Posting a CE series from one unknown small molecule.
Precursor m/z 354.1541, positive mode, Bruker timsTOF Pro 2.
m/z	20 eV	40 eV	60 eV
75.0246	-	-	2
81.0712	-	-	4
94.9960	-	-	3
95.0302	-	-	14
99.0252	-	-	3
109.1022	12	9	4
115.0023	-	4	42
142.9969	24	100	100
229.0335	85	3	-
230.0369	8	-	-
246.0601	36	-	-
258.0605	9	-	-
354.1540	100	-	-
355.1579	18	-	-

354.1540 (C18H25FNO3S+) is most intense at low collision energy but is overtaken by 142.9969 (C6H4FOS+) at high collision energy.
Q: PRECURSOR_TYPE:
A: [M+H]+
Q: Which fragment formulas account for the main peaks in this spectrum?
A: 246.0601 C10H13FNO3S+, 229.0335 C10H10FO3S+, 142.9969 C6H4FOS+, 115.0023 C5H4FS+, 109.1022 C8H13+, 95.0302 C6H4F+
Q: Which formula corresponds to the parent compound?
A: C18H24FNO3S
Q: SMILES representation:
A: CC(CS(=O)(=O)c1ccc(F)cc1)C(=O)NCCC1=CCCCC1
Q: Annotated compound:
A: N-[2-(cyclohex-1-en-1-yl)ethyl]-3-(4-fluorobenzenesulfonyl)-2-methylpropanamide
